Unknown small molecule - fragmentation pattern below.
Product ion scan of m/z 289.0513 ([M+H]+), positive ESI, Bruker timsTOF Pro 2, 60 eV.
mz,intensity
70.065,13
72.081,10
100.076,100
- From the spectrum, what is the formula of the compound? C12H14Cl2N2O2
- Top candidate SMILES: O=C(CN1CCOCC1)Nc1cc(Cl)ccc1Cl
